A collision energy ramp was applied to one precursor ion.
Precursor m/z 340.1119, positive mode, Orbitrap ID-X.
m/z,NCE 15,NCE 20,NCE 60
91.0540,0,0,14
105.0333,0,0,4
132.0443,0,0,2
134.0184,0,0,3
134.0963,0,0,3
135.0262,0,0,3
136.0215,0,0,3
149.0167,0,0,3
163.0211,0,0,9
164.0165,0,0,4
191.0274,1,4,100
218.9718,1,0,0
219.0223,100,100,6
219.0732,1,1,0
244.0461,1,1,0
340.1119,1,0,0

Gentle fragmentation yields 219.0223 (C10H7N2O2S+) as the main ion, while stronger fragmentation makes 191.0274 (C9H7N2OS+) the main ion.
Which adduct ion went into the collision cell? [M+H]+
Neutral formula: C18H17N3O2S
What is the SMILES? Cc1cc(C)cc(NC(=O)CSc2ccc(-c3ccco3)nn2)c1
